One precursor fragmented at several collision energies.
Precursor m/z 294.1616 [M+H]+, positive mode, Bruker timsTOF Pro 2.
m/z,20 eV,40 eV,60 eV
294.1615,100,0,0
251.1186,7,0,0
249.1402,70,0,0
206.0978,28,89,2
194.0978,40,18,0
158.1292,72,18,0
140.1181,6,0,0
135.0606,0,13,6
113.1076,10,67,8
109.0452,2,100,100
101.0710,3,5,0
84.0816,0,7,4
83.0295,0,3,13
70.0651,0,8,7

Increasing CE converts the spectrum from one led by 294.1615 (C15H21FN3O2+) to one led by 109.0452 (C7H6F+).
Question: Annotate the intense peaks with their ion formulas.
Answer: 249.1402 C14H18FN2O+; 206.0978 C12H13FNO+; 194.0978 C11H13FNO+; 158.1292 C7H16N3O+; 113.1076 C6H13N2+; 109.0452 C7H6F+
Question: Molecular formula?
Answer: C15H20FN3O2
Question: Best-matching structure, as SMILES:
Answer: NC(=O)CN1CCCN(C(=O)Cc2ccc(F)cc2)CC1
